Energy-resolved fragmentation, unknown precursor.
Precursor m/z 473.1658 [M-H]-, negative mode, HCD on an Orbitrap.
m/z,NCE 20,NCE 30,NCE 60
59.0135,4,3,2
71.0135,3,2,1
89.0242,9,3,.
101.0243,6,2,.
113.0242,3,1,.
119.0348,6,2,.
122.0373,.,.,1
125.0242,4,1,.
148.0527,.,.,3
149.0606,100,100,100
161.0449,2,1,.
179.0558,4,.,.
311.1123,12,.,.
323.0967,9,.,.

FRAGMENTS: 311.1123 C15H19O7-; 149.0606 C9H9O2-
FORMULA: C21H30O12
CLASS: Carbohydrates and carbohydrate conjugates
NP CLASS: Shikimates and Phenylpropanoids > Phenylpropanoids (C6-C3) > Cinnamic acids and derivatives
SMILES: C=CCc1ccc(OC2OC(CO)C(O)C(O)C2O)c(OC2OC(CO)C(O)C(O)C2O)c1
NAME: 3,4-Dihydroxyallylbenzene 3,4-di-O-glucoside
REPORTED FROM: Piper retrofractum, Alpinia officinarum
